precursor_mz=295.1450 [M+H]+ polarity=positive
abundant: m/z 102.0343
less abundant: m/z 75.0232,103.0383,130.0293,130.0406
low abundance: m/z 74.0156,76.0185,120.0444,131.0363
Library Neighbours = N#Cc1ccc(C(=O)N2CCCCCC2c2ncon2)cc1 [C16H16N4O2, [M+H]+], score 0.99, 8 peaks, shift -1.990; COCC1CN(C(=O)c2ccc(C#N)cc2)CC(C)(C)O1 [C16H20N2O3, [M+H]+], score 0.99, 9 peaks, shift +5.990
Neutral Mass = 294.1368
Formula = C18H18N2O2
Smiles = CC(C)(C)c1ccc(O)c(NC(=O)c2ccc(C#N)cc2)c1
Instrument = Bruker timsTOF Pro 2
Collision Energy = 60 eV
Ccs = 180.1
